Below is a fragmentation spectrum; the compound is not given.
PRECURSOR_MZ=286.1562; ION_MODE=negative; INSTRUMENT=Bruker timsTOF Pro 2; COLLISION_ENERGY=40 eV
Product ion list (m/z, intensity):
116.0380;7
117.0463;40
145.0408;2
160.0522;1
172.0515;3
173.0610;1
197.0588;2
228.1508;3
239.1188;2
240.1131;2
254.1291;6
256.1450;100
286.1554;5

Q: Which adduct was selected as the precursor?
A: [M-H]-
Q: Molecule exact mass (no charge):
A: 287.1634
Q: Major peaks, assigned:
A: 256.1450 C15H18N3O-; 254.1291 C15H16N3O-; 117.0463 C7H5N2-; 116.0380 C7H4N2-
Q: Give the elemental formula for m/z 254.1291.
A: C15H16N3O-
Q: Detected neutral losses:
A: CH2O (formaldehyde) to 256.1450
Q: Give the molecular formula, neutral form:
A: C16H21N3O2
Q: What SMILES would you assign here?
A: CC1CCCN(C(=O)c2cccc3[nH]c(CO)nc23)CC1
